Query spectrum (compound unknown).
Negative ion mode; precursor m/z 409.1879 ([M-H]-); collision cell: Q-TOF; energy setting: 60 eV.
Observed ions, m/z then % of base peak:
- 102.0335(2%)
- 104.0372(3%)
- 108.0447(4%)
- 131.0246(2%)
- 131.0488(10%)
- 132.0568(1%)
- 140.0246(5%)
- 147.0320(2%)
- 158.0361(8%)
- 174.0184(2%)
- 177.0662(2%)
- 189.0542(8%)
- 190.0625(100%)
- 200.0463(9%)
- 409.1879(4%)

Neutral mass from [M-H]-: 409.1879 + 1.0073 = 410.1952 Da.
103 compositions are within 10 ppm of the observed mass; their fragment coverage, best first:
C22H26N4O4 -0.6 ppm, 100%
C17H27ClN8O2 +1.5 ppm, 100%
C16H27N8O3P +2.0 ppm, 100%
C15H26N10O2S -2.2 ppm, 100%
C15H23FN10O3 +3.2 ppm, 100%
Tie-break: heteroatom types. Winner C22H26N4O4 (-0.6 ppm, RDBE 12); runner-up C17H27ClN8O2 needs more element kinds.
Assign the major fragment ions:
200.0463 C10H6N3O2-, loss of C12H19NO2
190.0625 C9H8N3O2-, loss of C13H17NO2
158.0361 C8H4N3O-, loss of C14H21NO3
140.0246 C8H2N3-, loss of C14H23NO4
Fragmentation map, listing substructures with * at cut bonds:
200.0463 *CC(=O)Nc1ccc2[nH]nc(C(*)=O)c2c1
190.0625 *Nc1ccc2[nH]nc(C(=O)OC)c2c1
Here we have methyl 5-{2-[(adamantan-1-yl)formamido]acetamido}-1H-indazole-3-carboxylate, C22H26N4O4, whose SMILES is COC(=O)c1n[nH]c2ccc(NC(=O)CNC(=O)C34CC5CC(CC(C5)C3)C4)cc12.
